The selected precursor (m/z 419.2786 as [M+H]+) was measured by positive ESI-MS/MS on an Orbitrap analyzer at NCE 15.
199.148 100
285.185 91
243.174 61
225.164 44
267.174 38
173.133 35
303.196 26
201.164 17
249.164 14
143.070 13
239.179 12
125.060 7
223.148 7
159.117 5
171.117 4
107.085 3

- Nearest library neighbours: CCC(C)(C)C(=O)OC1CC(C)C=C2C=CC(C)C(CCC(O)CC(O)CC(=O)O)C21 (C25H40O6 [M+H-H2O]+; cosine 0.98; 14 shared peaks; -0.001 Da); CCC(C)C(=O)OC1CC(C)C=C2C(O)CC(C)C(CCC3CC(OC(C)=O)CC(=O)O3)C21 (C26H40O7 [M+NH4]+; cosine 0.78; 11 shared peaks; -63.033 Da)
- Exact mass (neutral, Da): 418.2719
- Possible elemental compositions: C23H40F2O2S (-0.9 ppm), C25H38O5 (-1.4 ppm), C26H34N4O (-4.6 ppm); 23 CHNOPSFCl formulas within 5 ppm
- Candidate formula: C25H38O5
- Give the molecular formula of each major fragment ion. 285.185 C19H25O2+, 243.174 C17H23O+, 199.148 C15H19+
- Identify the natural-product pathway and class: Polyketides / Cyclic polyketides / Monacolins and Monacolin derivatives
- Compound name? simvastatin
- Structural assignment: OC1CC(=O)OC(CCC2C(C)C=CC3=CC(C)CC(OC(=O)C(C)(C)CC)C32)C1
- Which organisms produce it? Neosartorya udagawae, Aspergillus udagawae
